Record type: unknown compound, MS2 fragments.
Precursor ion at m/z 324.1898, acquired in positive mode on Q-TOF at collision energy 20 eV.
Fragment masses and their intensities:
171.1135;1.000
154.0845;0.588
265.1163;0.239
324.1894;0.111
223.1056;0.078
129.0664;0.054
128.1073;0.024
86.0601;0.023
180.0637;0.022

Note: [M+H]+ assumed; M = 324.1898 - 1.0073 = 323.1825 Da.
Candidate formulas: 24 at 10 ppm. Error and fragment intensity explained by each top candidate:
C9H22FN9O3 -1.4 ppm, 100%
C14H24F3N3O2 +1.4 ppm, 100%
C12H21N9O2 +2.2 ppm, 100%
C16H25N3O4 -6.1 ppm, 100%
Coverage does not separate C14H24F3N3O2 from C12H21N9O2; the formula is C14H24F3N3O2 (+1.4 ppm, RDBE 3).
Fragment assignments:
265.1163 C11H16F3N2O2+, loss of C3H9N
223.1056 C9H14F3N2O+, loss of C5H11NO
171.1135 C8H15N2O2+, loss of C6H10F3N
154.0845 C6H11F3N+, loss of C8H14N2O2
129.0664 C5H9N2O2+, loss of C9H16F3N
Suggested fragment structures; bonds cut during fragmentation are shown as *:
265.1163 *C(=O)CC(C)NC(=O)N1CCCC(C(F)(F)F)C1
223.1056 *C(C)NC(=O)N1CCCC(C(F)(F)F)C1
171.1135 *C(=O)NC(C)CC(=O)NC(C)C
154.0845 *N1CCCC(C(F)(F)F)C1
Spectrum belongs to N-(propan-2-yl)-3-{[3-(trifluoromethyl)piperidine-1-carbonyl]amino}butanamide (C14H24F3N3O2); structure given as C(C)(C)NC(=O)CC(C)NC(=O)N1CCCC(C(F)(F)F)C1.
